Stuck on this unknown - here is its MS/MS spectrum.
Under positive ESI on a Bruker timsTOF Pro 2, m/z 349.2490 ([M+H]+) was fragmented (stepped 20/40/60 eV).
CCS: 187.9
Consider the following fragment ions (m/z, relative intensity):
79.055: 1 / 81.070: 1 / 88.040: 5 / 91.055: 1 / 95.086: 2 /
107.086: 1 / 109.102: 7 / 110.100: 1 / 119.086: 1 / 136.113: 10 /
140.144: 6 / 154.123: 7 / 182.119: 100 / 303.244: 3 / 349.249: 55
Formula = C20H32N2O3
Smiles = C1CC2CCCCC2N(C(=O)CN2C(C(=O)O)CC3CCCCC32)C1
